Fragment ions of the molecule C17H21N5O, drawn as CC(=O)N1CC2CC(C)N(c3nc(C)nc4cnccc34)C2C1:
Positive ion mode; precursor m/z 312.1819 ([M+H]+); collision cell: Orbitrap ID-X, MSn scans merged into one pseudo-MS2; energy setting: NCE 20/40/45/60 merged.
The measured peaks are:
68.0492 ... 153 "C4H6N+"
76.0180 ... 101 "C5H2N+"
103.0289 ... 51
110.0961 ... 122 "C7H12N+"
121.0394 ... 37
144.0554 ... 101 "C8H6N3+"
146.0710 ... 42 "C8H8N3+"
158.0711 ... 32
161.0819 ... 213 "C8H9N4+"
185.0820 ... 251 "C10H9N4+"
253.1446 ... 30 "C15H17N4+"
312.1816 ... 1000 "C17H22N5O+"
